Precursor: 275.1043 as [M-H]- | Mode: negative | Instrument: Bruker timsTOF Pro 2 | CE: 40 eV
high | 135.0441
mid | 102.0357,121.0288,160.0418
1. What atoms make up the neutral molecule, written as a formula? C14H16N2O4
2. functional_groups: ester; amide; lactam; methoxy; benzene ring
3. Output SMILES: COC(=O)c1cccc(C(=O)NC2CC(=O)N(C)C2)c1
